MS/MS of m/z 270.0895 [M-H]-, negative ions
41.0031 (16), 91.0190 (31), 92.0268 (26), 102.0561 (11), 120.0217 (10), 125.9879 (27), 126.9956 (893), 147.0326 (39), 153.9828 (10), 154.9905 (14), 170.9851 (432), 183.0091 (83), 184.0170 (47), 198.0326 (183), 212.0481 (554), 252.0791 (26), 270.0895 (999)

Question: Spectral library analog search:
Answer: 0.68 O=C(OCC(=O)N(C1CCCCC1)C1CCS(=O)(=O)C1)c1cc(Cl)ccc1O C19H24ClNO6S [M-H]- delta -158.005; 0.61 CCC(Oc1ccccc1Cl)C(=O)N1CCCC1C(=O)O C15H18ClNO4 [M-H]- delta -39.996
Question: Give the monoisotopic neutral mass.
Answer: 271.0975
Question: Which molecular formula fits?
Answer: C13H18ClNO3
Question: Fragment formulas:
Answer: 212.0481 C10H11ClNO2-; 198.0326 C9H9ClNO2-; 184.0170 C8H7ClNO2-; 147.0326 C8H5NO2-; 126.9956 C6H4ClO-
Question: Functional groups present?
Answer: amide, phenol, alcohol, benzene ring, aryl chloride
Question: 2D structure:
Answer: CCN(CC(C)(C)O)C(=O)c1cc(Cl)ccc1O
Question: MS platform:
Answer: Orbitrap ID-X, MSn scans merged into one pseudo-MS2
Question: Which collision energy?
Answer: merged NCE 20/30/40/60
